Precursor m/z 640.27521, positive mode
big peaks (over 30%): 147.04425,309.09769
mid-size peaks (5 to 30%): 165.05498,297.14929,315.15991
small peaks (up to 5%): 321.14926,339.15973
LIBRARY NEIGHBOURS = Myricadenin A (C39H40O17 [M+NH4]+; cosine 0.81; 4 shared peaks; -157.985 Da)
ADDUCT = [M+NH4]+
FORMULA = C34H38O11
CLASS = Phenylpropanoids and polyketides > Diarylheptanoids > Linear diarylheptanoids
SMILES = O=C(CCc1ccc(O)cc1)CC(CCc1ccc(O)cc1)OC1OC(COC(=O)C=Cc2ccc(O)cc2)C(O)C(O)C1O
INSTRUMENT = Orbitrap ID-X
COLLISION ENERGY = NCE 15%
